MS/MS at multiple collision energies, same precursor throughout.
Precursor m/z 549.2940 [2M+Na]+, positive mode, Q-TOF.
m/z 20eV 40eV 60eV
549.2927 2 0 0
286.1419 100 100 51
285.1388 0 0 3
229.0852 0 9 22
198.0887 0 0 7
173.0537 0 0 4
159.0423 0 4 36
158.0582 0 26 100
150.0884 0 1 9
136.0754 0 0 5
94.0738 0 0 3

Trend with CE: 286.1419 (C15H21NNaO3+) dominant early, 158.0582 (C8H9NNaO+) dominant late.
Q: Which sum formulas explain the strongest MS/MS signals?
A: 286.1419 C15H21NNaO3+, 229.0852 C14H13O3+, 159.0423 C8H8NaO2+, 158.0582 C8H9NNaO+
Q: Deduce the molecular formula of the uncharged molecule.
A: C15H21NO3
Q: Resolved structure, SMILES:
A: Cc1cccc(C(=O)NC(C)(C)C(C)(C)C(=O)O)c1
Q: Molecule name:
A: 2,2,3-trimethyl-3-[(3-methylphenyl)formamido]butanoic acid
